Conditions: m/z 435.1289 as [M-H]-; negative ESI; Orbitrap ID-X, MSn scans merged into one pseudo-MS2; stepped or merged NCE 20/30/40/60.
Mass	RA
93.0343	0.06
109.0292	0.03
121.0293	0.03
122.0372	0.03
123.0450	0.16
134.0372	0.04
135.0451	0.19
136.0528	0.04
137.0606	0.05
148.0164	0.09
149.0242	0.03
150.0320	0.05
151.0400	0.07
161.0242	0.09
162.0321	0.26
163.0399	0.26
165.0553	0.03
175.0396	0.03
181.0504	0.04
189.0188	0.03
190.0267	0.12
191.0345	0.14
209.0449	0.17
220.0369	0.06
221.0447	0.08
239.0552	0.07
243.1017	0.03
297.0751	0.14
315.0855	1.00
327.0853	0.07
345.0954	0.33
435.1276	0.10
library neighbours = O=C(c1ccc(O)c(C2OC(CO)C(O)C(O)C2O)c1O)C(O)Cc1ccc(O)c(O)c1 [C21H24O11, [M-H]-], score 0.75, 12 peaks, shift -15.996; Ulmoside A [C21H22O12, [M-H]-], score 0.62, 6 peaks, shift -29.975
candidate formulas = C22H25FO6S (+1.3 ppm), C21H24O10 (-1.8 ppm), C31H17FN2 (-3.2 ppm), C16H26FN4O5PS (+3.7 ppm), C20H28ClF2O4P (-4.6 ppm); 135 CHNOPSFCl formulas within 5 ppm
formula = C21H24O10
class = Phenylpropanoids and polyketides > Linear 1,3-diarylpropanoids > Chalcones and dihydrochalcones
name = Coatlin A
smiles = O=C(c1ccc(O)c(C2OC(CO)C(O)C(O)C2O)c1O)C(O)Cc1ccc(O)cc1
